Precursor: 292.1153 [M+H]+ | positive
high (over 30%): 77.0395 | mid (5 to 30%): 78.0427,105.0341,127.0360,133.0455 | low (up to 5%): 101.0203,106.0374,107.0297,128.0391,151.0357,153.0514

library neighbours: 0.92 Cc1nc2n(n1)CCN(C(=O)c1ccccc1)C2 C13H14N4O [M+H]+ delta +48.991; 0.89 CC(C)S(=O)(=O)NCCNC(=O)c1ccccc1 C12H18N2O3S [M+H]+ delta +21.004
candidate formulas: C10H21Cl2F2N3 (-0.1 ppm), C6H16F3N7OS (-3.1 ppm), C16H15F2NO2 (+3.2 ppm); 30 CHNOPSFCl formulas within 10 ppm
formula: C16H15F2NO2
rdbe: 9
smiles: O=C(NCC(O)Cc1ccc(F)cc1F)c1ccccc1
instrument: Bruker timsTOF Pro 2
collision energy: 60 eV
ccs: 164.8
